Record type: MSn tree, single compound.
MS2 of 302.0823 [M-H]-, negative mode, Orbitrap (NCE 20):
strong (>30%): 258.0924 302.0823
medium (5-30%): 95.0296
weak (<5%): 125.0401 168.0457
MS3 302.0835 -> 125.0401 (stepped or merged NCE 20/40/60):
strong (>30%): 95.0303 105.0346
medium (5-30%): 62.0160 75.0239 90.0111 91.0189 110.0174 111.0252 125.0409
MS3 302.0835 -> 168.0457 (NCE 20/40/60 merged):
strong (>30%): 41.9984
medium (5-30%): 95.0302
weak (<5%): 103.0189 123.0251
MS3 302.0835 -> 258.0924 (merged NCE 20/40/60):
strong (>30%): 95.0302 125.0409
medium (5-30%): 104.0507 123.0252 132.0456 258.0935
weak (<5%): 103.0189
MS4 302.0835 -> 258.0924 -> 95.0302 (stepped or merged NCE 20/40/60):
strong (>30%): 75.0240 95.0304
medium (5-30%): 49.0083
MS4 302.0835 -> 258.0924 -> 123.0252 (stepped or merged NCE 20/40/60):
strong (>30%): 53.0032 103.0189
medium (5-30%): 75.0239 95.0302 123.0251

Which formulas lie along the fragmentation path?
C16H13FNO4- -(CO2)-> C15H13FNO2- -(C9H9NO2)-> C6H4F-
C16H13FNO4- -(CO2)-> C15H13FNO2- -(C8H9NO)-> C7H4FO-
Which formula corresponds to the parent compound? C16H14FNO4. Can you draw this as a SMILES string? c1(F)ccc(OC)c(C(=O)NCc2ccc(C(=O)O)cc2)c1.
